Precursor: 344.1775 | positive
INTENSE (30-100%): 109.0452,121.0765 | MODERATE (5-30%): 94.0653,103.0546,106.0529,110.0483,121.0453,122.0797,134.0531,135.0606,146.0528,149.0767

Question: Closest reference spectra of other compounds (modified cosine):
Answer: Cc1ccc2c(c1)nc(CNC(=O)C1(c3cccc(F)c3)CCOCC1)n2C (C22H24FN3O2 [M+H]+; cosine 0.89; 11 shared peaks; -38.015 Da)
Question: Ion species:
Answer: [M+H]+
Question: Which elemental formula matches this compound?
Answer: C19H22FN3O2
Question: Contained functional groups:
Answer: amide, benzene ring, pyridine, aryl fluoride
Question: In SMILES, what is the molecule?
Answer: CN(C)c1ccnc(C(=O)NC2(c3cccc(F)c3)CCOCC2)c1
Question: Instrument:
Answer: Bruker timsTOF Pro 2
Question: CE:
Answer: 60 eV
Question: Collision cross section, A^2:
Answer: 186.4
